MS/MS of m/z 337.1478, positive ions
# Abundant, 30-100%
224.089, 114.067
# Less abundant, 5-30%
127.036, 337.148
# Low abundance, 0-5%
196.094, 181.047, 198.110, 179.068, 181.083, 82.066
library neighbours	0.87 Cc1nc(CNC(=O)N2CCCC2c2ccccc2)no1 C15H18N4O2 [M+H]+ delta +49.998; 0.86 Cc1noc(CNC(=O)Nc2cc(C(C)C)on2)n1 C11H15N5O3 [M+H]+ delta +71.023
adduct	[M+H]+
formula	C16H18F2N4O2
precursor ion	C16H19F2N4O2+
smiles	c1(C2CCCCN2C(=O)NCc2noc(C)n2)ccc(F)cc1F
instrument	Bruker timsTOF Pro 2
collision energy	20 eV
ccs	174.0
